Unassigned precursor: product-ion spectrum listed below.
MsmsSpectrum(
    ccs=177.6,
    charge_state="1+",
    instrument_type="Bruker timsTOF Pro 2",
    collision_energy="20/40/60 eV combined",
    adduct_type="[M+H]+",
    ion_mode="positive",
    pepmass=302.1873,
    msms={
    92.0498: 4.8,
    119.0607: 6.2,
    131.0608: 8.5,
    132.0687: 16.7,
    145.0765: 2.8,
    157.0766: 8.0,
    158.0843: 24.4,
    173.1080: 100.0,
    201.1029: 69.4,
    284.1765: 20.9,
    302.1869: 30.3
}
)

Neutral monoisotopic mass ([M+H]+): 302.1873 - 1.0073 = 301.1800 Da
Searched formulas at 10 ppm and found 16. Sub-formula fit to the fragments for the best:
C8H25FN7O2P +2.9 ppm, 83%
C17H23N3O2 +3.3 ppm, 100%
C10H20FN9O +8.4 ppm, 85%
Best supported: C17H23N3O2, mass error +3.3 ppm, RDBE 8.
Assign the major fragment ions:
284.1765 C17H22N3O+, loss of water (H2O)
201.1029 C12H13N2O+, loss of C5H11NO
173.1080 C11H13N2+, loss of C6H11NO2
158.0843 C10H10N2+, loss of C7H14NO2
157.0766 C10H9N2+, loss of C7H15NO2
132.0687 C8H8N2+, loss of C9H16NO2
131.0608 C8H7N2+, loss of C9H17NO2
Structure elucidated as CC(C)(Cc1nc2ccccc2[nH]1)C(=O)NCC(O)C1CC1; its formula is C17H23N3O2.
